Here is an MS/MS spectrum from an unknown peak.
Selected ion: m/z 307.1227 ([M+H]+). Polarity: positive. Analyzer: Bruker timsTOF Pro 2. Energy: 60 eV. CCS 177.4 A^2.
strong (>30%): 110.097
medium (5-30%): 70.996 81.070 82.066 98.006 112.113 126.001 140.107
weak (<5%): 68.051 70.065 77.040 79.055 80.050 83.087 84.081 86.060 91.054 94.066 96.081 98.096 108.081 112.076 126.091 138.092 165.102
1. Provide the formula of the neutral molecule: C14H18N4O2S
2. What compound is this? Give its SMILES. Cc1ncsc1-c1nc(C2CN3CCCCC3CO2)no1
3. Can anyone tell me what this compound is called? 5-(4-methyl-1,3-thiazol-5-yl)-3-{octahydropyrido[2,1-c][1,4]oxazin-3-yl}-1,2,4-oxadiazole
